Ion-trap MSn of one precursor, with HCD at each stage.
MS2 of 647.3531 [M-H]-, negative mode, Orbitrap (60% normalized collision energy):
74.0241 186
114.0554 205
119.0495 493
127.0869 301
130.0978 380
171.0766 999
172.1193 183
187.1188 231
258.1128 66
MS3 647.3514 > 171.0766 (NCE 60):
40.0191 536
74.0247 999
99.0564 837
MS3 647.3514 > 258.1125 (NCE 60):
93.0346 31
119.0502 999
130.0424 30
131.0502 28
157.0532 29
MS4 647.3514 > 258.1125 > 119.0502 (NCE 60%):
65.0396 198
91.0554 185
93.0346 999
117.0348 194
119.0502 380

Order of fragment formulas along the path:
C30H47N8O8- -(C23H36N6O5)-> C7H11N2O3-
C30H47N8O8- -(C15H31N7O5)-> C15H16NO3- -(C7H9NO2)-> C8H7O-
{"formula": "C30H48N8O8", "smiles": "CC(C)CC(NC(=O)C(Cc1ccc(O)cc1)NC(=O)C(N)CCCN=C(N)N)C(=O)N1CCCC1C(=O)NC(C(=O)O)C(C)O", "name": "proctolin"}
